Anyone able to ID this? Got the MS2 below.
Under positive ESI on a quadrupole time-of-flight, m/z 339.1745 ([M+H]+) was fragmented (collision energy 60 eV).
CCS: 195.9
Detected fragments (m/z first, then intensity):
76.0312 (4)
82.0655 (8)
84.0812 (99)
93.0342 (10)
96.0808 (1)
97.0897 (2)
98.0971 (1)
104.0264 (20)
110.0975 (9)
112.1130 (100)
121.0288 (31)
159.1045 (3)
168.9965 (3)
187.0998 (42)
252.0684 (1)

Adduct [M+H]+ -> M = 339.1745 - 1.0073 = 338.1672 Da
Formula: C17H26N2O3S, +2.4 ppm, RDBE 6 (one of 43 candidates at 10 ppm).
The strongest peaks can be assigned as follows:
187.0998 C12H13NO+, loss of C5H14NO2S
112.1130 C7H14N+, loss of C10H13NO3S
110.0975 C7H12N+, loss of C10H15NO3S
104.0264 C7H4O+, loss of C10H23N2O2S
93.0342 C6H5O+, loss of C11H22N2O2S
84.0812 C5H10N+, loss of C12H17NO3S; tetrahydropyridinium (piperidine type)
82.0655 C5H8N+, loss of C12H19NO3S
Fragments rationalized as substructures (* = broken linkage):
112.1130 *C1CCCN(CC)C1
110.0975 *C1CCCN(CC)C1
104.0264 *C(=O)c1ccc(*)cc1
82.0655 *C1CCCN(*)C1
What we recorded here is N-(1-ethylpiperidin-3-yl)-4-(propane-2-sulfonyl)benzamide, with formula C17H26N2O3S and SMILES CCN1CCCC(NC(=O)c2ccc(S(=O)(=O)C(C)C)cc2)C1.
